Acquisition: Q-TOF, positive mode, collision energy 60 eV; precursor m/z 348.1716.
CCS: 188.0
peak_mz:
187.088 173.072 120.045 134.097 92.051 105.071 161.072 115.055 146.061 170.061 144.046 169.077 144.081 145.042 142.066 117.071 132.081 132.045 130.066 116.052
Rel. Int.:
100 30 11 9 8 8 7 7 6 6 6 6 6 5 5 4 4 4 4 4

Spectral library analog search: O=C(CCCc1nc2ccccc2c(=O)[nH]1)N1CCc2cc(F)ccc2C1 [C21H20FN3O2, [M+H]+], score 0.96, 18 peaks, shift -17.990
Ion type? [M+H]+
Possible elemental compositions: C21H21N3O2 (+2.7 ppm), C16H22ClN7 (+5.2 ppm), C15H29ClF3NS (-5.2 ppm), C14H26FN5S2 (+8.5 ppm), C11H25N9S2 (-9.0 ppm); 51 CHNOPSFCl formulas within 10 ppm
Formula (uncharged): C21H21N3O2
Precursor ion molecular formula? C21H22N3O2+
Major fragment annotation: 187.088 C11H11N2O+, 173.072 C10H9N2O+, 134.097 C9H12N+, 105.071 C8H9+, 92.051 C6H6N+
Substructures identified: amide, benzene ring, pyrimidine
Enter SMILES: O=C(CCCc1nc2ccccc2c(=O)[nH]1)N1CCc2ccccc2C1
Assigned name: 2-[4-oxo-4-(1,2,3,4-tetrahydroisoquinolin-2-yl)butyl]-3,4-dihydroquinazolin-4-one
